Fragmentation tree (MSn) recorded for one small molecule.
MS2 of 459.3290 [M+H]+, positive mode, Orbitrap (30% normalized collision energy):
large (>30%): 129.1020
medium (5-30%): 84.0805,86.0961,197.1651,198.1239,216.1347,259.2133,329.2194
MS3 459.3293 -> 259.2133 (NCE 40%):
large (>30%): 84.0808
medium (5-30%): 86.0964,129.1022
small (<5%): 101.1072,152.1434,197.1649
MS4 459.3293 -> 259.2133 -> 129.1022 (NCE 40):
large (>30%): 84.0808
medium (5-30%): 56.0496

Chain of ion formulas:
C21H43N6O5+ -(C9H16N2O3)-> C12H27N4O2+ -(C6H14N2O)-> C6H13N2O+
- What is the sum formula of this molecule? C21H42N6O5
- Which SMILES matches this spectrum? CC(C)CC(N)C(=O)NC(CO)C(=O)NC(CCCCN)C(=O)NC(CC(C)C)C(N)=O
- Substance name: LSKL, Inhibitor of Thrombospondin (TSP-1)
